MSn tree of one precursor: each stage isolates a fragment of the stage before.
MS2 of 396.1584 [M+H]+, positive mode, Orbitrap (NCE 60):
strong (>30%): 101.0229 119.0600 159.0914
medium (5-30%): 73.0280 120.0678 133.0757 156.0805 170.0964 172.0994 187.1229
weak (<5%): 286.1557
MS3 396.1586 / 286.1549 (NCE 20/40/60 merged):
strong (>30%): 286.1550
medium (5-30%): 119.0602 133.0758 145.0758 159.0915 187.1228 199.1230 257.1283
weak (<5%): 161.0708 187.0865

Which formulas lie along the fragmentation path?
C18H26N3O5S+, minus C2H6O3S gives C16H20N3O2+
formula: C18H25N3O5S
smiles: CCOC(=O)CCC(=O)N1CCC(N2c3ccccc3N(C)S2(=O)=O)CC1
